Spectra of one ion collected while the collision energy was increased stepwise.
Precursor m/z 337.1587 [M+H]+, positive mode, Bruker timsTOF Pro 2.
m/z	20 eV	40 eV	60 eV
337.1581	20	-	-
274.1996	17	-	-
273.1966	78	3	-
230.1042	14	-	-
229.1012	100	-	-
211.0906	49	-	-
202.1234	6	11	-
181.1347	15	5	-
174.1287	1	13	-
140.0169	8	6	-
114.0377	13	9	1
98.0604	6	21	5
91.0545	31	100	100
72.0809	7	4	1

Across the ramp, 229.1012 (C10H17N2O2S+) is the base peak at the low end and 91.0545 (C7H7+) at the high end.
FRAGMENTS: 229.1012 C10H17N2O2S+; 211.0906 C10H15N2OS+; 181.1347 C10H17N2O+; 114.0377 C5H8NS+; 98.0604 C5H8NO+; 91.0545 C7H7+
FORMULA: C17H24N2O3S
SMILES: C1CCN(S(=O)(=O)Cc2ccccc2)CC1C(=O)N1CCCC1
NAME: 1-phenylmethanesulfonyl-3-(pyrrolidine-1-carbonyl)piperidine
